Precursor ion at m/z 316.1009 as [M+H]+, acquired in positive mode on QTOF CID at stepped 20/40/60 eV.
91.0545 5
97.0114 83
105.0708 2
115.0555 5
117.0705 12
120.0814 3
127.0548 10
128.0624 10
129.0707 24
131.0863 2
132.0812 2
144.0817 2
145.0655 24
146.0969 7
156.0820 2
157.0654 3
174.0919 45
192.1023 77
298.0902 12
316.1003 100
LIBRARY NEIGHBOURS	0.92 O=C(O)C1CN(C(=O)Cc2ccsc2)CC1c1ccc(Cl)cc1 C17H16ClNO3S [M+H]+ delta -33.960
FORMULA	C17H17NO3S
FRAGMENTS	298.0902 C17H16NO2S+; 192.1023 C11H14NO2+; 174.0919 C11H12NO+; 145.0655 C10H9O+; 129.0707 C10H9+; 128.0624 C10H8+; 117.0705 C9H9+; 97.0114 C5H5S+
DIAGNOSTIC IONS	91.0545 = benzyl/tropylium
SMILES	O=C(O)C1CN(C(=O)Cc2ccsc2)CC1c1ccccc1
NAME	rac-(3R,4R)-4-phenyl-1-[2-(thiophen-3-yl)acetyl]pyrrolidine-3-carboxylic acid
